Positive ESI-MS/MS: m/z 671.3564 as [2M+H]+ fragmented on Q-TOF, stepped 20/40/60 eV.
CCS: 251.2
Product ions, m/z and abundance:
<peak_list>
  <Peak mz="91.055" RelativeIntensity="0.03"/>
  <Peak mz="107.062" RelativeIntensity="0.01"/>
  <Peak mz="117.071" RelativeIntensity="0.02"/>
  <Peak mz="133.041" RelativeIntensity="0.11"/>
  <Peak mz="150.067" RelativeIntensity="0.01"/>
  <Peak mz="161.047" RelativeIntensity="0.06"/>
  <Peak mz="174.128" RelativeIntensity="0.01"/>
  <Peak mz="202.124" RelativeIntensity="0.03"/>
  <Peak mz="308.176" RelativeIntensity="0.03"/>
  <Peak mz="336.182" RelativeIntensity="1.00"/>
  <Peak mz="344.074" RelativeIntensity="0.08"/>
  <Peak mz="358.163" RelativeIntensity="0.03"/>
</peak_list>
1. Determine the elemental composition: C19H21N5O
2. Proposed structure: C1CCC(CCc2ccccc2)N1C(=O)c1cnc2c(c1)nnn2C
